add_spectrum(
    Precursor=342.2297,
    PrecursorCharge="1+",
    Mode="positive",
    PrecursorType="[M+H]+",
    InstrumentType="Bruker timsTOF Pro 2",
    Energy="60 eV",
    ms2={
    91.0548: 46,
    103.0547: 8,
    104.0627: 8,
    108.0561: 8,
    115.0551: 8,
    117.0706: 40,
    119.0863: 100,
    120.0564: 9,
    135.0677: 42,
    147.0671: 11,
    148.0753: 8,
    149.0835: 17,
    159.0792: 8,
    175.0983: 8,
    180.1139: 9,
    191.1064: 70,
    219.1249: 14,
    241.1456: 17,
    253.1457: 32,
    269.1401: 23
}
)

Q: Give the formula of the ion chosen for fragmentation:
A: C19H28N5O+
Q: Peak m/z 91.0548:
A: C7H7+
Q: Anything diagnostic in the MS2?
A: 91.0548 = benzyl/tropylium
Q: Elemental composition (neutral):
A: C19H27N5O
Q: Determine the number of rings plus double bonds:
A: 9
Q: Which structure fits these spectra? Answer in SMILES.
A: COC1CC(CN)N(c2cc(NCCc3cccc(C)c3)ncn2)C1
